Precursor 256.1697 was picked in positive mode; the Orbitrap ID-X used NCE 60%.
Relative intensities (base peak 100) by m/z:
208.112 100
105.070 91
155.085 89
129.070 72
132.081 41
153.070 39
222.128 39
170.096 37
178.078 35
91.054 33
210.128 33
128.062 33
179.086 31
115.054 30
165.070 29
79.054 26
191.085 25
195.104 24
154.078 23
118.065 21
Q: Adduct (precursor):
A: [M+H]+
Q: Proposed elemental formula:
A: C17H21NO
Q: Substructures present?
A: alcohol, secondary amine, benzene ring, pyrrolidine, alkyne
Q: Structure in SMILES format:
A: C12CCNC1CCCC2(O)C#Cc1cccc(C)c1
Q: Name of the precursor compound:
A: UNII-3I7Q54OZV9
